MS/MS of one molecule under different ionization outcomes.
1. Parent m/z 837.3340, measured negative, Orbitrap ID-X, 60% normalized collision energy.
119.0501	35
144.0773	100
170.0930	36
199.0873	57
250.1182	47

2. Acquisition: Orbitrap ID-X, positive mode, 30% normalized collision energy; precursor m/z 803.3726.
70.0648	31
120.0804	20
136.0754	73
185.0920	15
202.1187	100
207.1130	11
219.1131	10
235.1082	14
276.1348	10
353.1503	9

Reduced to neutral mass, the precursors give 802.3646 from 837.3340 as [M+Cl]-; 802.3653 from 803.3726 as [M+H]+.
Q: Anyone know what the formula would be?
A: C40H50N8O10
Q: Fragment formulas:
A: from the [M+Cl]- precursor, 199.0873 C12H11N2O-; 144.0773 C5H10N3O2-; 119.0501 C8H7O-
Q: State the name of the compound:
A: Dermorphin
Q: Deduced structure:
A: CC(NC(=O)C(N)Cc1ccc(O)cc1)C(=O)NC(Cc1ccccc1)C(=O)NCC(=O)NC(Cc1ccc(O)cc1)C(=O)N1CCCC1C(=O)NC(CO)C(N)=O
Q: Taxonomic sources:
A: Agalychnis callidryas
